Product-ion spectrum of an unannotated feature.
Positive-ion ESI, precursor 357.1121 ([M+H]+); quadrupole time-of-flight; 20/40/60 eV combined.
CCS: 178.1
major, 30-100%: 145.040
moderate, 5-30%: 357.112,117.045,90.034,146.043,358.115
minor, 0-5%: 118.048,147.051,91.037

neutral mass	356.1040
precursor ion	C18H18ClN4O2+
fragments	145.040 C8H5N2O+, 117.045 C7H5N2+, 90.034 C6H4N+
formula	C18H17ClN4O2
rdbe	12
groups	amide, aniline nitrogen, benzene ring, morpholine, pyrazole, aryl chloride
smiles	O=C(Nc1cccc(Cl)c1N1CCOCC1)c1cccc2cn[nH]c12
name	N-[3-chloro-2-(morpholin-4-yl)phenyl]-1H-indazole-7-carboxamide
